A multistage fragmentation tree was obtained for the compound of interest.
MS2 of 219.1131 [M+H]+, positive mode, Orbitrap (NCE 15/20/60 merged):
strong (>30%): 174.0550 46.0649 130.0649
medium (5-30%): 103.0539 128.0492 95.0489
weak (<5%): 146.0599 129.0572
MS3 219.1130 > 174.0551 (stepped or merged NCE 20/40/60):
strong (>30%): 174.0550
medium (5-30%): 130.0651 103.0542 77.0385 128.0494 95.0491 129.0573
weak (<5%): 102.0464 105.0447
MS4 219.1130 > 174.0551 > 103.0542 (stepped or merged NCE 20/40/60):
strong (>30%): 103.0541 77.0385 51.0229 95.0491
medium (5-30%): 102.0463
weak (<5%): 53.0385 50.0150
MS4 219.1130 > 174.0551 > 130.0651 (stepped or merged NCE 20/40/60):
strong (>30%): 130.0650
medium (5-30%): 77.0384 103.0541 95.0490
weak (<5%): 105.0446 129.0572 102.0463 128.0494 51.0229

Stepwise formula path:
C12H15N2O2+ -(C2H7N)-> C10H8NO2+ -(CO2)-> C9H8N+
Molecular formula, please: C12H14N2O2. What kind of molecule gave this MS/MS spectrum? Organoheterocyclic compounds > Indoles and derivatives. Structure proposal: CN(C)Cc1c[nH]c2ccc(C(=O)O)cc12.
